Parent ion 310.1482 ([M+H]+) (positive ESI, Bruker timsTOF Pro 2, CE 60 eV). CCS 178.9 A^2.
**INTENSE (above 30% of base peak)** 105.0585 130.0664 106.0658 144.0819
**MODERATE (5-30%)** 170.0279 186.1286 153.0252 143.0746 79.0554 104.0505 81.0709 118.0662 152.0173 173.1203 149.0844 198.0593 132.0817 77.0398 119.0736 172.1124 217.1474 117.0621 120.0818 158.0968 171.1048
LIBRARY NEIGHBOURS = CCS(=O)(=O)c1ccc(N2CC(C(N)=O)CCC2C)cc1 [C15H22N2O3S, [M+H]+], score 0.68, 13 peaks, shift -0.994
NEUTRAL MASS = 309.1399
FORMULA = C16H23NO3S
NAME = 9-[4-(ethanesulfonyl)phenyl]-6-oxa-9-azaspiro[4.5]decane
SMILES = CCS(=O)(=O)c1ccc(N2CCOC3(CCCC3)C2)cc1
